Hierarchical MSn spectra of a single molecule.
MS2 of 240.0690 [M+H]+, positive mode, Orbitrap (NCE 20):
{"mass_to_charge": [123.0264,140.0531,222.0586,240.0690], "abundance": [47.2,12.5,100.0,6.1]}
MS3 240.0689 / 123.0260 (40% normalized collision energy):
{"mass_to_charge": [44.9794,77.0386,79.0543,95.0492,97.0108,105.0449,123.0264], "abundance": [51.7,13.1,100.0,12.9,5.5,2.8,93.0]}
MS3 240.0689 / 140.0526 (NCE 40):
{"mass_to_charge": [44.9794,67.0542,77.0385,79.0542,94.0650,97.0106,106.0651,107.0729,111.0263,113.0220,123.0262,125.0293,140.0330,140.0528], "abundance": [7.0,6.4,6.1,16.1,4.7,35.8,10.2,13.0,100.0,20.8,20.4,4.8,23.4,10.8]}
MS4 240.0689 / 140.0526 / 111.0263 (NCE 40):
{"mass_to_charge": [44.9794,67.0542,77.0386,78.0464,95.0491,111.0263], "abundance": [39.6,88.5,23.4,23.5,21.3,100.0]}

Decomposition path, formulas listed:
C11H14NO3S+, minus C4H7NO3 gives C7H7S+
C11H14NO3S+, minus C4H4O3 gives C7H10NS+, minus CH3N gives C6H7S+
Formula: C11H13NO3S
Smiles: O=C(O)CCC(=O)N1CCc2sccc2C1
